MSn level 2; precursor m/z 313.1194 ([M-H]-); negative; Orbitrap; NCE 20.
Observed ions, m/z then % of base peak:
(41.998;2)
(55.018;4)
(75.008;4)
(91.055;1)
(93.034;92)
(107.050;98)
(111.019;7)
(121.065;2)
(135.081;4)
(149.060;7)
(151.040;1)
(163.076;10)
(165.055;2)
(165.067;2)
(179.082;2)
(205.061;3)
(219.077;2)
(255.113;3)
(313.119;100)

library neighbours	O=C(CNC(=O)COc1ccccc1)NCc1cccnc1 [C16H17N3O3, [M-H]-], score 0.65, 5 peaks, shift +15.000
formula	C17H18N2O4
fragments	149.060 C9H9O2-; 111.019 C4H3N2O2-; 107.050 C7H7O-; 93.034 C6H5O-
groups	amide; benzene ring
smiles	Cc1ccc(OCC(=O)NNC(=O)COc2ccccc2)cc1
